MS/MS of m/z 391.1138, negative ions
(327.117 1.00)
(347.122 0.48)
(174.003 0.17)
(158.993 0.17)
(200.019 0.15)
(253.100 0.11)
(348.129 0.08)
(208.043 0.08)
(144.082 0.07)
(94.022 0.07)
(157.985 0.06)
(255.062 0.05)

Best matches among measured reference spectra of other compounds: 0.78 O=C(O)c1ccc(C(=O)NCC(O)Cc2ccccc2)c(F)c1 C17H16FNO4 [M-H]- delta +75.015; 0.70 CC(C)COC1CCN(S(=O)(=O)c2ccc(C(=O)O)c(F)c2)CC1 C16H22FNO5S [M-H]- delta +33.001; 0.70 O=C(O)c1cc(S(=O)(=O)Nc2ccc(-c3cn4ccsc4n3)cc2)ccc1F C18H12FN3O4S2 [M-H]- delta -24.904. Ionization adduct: [M-H]-. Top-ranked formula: C19H21FN2O4S. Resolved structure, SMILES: O=C(O)c1ccc(S(=O)(=O)NC2CCN(Cc3ccccc3)CC2)cc1F. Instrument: Bruker timsTOF Pro 2. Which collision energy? 40 eV. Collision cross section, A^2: 214.7.
